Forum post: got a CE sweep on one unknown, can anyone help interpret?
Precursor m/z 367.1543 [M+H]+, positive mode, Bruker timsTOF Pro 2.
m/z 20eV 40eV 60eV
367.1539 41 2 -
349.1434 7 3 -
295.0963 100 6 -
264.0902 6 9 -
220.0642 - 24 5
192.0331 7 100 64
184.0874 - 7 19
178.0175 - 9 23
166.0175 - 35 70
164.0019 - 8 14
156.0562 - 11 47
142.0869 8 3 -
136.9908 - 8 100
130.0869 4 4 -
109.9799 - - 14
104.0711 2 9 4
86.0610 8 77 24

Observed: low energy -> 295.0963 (C13H16ClN4O2+) base peak; high energy -> 136.9908 (C6H2ClN2+) base peak.
fragments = 295.0963 C13H16ClN4O2+, 220.0642 C11H11ClN3+, 192.0331 C9H7ClN3+, 184.0874 C11H10N3+, 178.0175 C8H5ClN3+, 166.0175 C7H5ClN3+, 164.0019 C7H3ClN3+, 156.0562 C9H6N3+
formula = C17H23ClN4O3
smiles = CN(C)C(=O)COCC1CN(c2ncc(C#N)cc2Cl)CC(C)(C)O1
